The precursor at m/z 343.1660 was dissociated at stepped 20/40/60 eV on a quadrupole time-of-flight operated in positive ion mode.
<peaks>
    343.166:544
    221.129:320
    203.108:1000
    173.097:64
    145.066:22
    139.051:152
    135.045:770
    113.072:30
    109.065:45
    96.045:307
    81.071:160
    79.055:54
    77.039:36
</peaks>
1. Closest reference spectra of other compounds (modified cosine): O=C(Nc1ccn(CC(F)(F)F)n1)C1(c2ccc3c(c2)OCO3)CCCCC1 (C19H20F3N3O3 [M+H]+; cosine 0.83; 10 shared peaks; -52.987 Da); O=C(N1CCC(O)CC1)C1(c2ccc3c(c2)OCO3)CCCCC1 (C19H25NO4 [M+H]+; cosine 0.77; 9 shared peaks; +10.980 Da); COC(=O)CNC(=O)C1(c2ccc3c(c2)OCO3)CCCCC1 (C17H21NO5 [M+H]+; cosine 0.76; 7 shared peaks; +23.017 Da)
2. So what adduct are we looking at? [M+H]+
3. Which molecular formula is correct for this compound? C19H22N2O4
4. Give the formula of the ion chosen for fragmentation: C19H23N2O4+
5. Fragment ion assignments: 221.129 C12H17N2O2+; 203.108 C13H15O2+; 135.045 C8H7O2+; 96.045 C5H6NO+; 81.071 C6H9+
6. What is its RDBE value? 10
7. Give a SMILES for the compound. Cc1cc(CNC(=O)C2(c3ccc4c(c3)OCO4)CCCCC2)on1
